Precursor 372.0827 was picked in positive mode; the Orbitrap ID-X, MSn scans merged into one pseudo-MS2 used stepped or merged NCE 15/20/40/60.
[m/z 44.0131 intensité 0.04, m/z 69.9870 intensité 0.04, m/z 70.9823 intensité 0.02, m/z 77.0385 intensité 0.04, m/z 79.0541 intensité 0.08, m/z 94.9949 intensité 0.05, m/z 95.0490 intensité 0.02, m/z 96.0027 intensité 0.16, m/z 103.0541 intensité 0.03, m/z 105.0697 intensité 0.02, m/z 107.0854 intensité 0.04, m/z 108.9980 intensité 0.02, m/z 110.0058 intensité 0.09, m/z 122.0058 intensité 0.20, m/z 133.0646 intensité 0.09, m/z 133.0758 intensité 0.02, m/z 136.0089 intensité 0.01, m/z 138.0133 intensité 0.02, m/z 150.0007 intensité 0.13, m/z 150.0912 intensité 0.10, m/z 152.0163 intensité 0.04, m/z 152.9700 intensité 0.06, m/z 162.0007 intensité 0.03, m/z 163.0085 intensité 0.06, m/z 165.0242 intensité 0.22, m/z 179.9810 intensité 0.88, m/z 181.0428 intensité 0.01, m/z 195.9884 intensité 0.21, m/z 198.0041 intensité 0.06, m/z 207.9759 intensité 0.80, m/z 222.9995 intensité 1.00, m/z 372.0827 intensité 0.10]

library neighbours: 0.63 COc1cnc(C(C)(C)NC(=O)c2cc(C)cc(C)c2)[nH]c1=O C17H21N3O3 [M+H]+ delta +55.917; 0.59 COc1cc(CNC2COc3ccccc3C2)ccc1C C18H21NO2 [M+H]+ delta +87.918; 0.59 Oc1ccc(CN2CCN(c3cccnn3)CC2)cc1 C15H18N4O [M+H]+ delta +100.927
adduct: [M+H]+
neutral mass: 371.0762
candidate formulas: C17H13N3O7 (+0.2 ppm), C18H17N3O2S2 (-2.1 ppm), C12H16F3N3O5S (-2.3 ppm), C10H10F5N7O3 (-3.0 ppm), C12H13F4N3O6 (+3.7 ppm); 68 CHNOPSFCl formulas within 5 ppm
formula: C18H17N3O2S2
smiles: c12cc(OC)ccc1nc(NC(=S)NC(=O)c1ccc(CC)cc1)s2
name: 4-ethyl-N-[(6-methoxy-1,3-benzothiazol-2-yl)carbamothioyl]benzamide
